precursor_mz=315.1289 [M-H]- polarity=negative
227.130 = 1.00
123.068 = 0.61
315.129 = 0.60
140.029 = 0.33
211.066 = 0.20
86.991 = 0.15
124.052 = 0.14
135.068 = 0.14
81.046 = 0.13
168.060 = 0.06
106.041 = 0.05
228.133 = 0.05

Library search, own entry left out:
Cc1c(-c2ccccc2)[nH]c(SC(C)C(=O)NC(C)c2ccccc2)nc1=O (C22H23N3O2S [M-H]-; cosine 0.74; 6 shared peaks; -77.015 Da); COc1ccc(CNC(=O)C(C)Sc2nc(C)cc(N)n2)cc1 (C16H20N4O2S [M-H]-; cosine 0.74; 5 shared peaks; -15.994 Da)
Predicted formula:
C16H20N4OS
Fragmentation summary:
211.066 C8H11N4OS-, 168.060 C7H10N3S-, 140.029 C5H6N3S-, 106.041 C5H4N3-, 86.991 C3H3OS-
Connectivity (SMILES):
Cc1cc(N)nc(SC(C)C(=O)NCCc2ccccc2)n1
What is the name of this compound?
2-[(4-amino-6-methylpyrimidin-2-yl)sulfanyl]-N-(2-phenylethyl)propanamide
Instrument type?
Bruker timsTOF Pro 2
Which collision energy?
20/40/60 eV combined
CCS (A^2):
173.2
